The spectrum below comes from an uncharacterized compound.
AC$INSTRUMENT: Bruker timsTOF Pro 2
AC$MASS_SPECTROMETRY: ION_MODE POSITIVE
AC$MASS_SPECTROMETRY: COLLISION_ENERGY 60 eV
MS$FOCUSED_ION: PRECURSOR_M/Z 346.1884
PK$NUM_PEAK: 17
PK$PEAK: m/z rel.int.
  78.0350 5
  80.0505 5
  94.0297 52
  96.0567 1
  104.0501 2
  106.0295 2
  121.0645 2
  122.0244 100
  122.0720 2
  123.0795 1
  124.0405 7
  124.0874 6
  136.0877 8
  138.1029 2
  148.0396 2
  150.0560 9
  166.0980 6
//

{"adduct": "[M+H]+", "neutral_mass": "345.1801", "fragments": "166.0980 C8H12N3O+; 150.0560 C8H8NO2+; 136.0877 C7H10N3+; 124.0874 C6H10N3+; 124.0405 C6H6NO2+; 122.0244 C6H4NO2+; 94.0297 C5H4NO+; 80.0505 C5H6N+", "formula": "C17H23N5O3", "rdbe": "9", "groups": "amide; pyridine", "name": "2-ethoxy-N-methyl-N-{[(2S,3S)-3-(3-methyl-1H-1,2,4-triazol-5-yl)oxolan-2-yl]methyl}pyridine-3-carboxamide", "smiles": "CCOc1ncccc1C(=O)N(C)CC1OCCC1c1nc(C)n[nH]1"}
